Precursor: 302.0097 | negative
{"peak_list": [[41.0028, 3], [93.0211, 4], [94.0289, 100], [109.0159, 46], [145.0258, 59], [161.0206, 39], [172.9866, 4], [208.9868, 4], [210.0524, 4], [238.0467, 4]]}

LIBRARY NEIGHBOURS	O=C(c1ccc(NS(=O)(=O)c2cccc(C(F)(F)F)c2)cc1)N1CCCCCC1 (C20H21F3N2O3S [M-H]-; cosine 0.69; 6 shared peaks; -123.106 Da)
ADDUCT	[M-H]-
NEUTRAL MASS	303.0177
CANDIDATE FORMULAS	C8H7F2N7S2 (-0.9 ppm), C12H8F3NO3S (-2.4 ppm), C10H3ClFN9 (-4.7 ppm); 28 CHNOPSFCl formulas within 5 ppm
FORMULA	C12H8F3NO3S
RDBE	8
SMILES	O=S(=O)(c1cccc(C(F)(F)F)c1)c1ccc(O)cn1
INSTRUMENT	Orbitrap ID-X
COLLISION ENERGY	60% (normalized)
